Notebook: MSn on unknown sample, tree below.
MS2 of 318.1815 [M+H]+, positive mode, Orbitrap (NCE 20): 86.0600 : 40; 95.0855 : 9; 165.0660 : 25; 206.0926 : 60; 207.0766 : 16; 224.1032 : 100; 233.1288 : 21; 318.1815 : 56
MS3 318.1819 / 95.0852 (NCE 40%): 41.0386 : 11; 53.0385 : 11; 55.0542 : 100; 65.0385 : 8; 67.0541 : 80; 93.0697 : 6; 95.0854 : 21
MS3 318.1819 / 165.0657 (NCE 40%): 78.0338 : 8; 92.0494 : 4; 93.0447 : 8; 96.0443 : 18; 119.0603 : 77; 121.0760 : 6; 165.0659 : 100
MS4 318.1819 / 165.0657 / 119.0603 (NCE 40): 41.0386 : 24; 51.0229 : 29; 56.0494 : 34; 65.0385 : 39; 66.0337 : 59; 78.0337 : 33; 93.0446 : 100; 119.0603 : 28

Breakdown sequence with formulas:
C17H24N3O3+, minus C10H13N3O3 gives C7H11+
C17H24N3O3+, minus C9H15NO gives C8H9N2O2+, minus CH2O2 gives C7H7N2+
- MolecularFormula: C17H23N3O3
- Which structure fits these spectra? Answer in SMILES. CC(=O)N1CCN(c2cccc(C(=O)O)n2)CC12CCCCC2
